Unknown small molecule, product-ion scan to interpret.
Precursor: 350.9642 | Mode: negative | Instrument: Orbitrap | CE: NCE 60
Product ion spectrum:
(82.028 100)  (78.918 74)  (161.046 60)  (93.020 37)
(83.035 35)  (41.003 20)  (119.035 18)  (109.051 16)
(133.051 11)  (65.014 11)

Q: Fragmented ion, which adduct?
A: [M-H]-
Q: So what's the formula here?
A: C13H10BrClN4O
Q: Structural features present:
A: aniline nitrogen, benzene ring, furan, aryl chloride, aryl bromide
Q: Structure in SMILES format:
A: Clc1cc(Br)ccc1-c1ccc(CNc2ncn[nH]2)o1
Q: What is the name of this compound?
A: N-{[5-(4-bromo-2-chlorophenyl)furan-2-yl]methyl}-1H-1,2,4-triazol-3-amine
